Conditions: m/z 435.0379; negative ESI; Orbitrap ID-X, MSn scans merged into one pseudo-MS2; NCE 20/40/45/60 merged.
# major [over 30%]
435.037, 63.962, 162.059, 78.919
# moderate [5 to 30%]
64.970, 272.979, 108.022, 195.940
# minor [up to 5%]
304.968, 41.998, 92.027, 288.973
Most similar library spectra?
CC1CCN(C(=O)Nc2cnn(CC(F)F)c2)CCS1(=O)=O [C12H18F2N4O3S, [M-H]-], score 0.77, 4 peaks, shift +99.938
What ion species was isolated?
[M-H]-
Elemental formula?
C19H21BrN2O3S
Write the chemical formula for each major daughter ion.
272.979 C13H8BrNO-, 195.940 C7H3BrNO-, 162.059 C6H12NO2S-, 78.919 Br-, 64.970 HO2S-, 63.962 O2S-
Chemotaxonomic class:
Benzenoids > Benzene and substituted derivatives > Anilides
Common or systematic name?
AK-7
Resolved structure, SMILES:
O=C(Nc1cccc(Br)c1)c1cccc(S(=O)(=O)N2CCCCCC2)c1
